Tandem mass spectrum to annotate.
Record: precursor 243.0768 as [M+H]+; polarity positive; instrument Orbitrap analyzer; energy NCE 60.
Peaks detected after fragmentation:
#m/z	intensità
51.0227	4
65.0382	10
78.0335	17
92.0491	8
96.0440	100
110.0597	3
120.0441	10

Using [M+H]+, the arithmetic 243.0768 - 1.0073 gives 242.0695 Da for M.
Only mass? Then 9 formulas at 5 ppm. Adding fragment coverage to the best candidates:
C13H10N2O3 +1.6 ppm, 100%
C8H13F3N2OS -2.3 ppm, 77%
C11H12F2N2S +2.5 ppm, 26%
C10H11FN2O4 -3.1 ppm, 100%
Fragment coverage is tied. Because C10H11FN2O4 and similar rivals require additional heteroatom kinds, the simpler C13H10N2O3 is chosen (+1.6 ppm; RDBE 10).
With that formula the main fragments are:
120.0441 C7H6NO+, loss of C6H5NO2
92.0491 C6H6N+, loss of C7H5NO3
78.0335 C5H4N+, loss of C8H7NO3
Structural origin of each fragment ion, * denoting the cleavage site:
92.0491 *Nc1ccc(*)cc1
78.0335 *c1ccccn1
The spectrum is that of 4-(pyridine-2-amido)benzoic acid, C13H10N2O3, SMILES O=C(O)c1ccc(NC(=O)c2ccccn2)cc1.
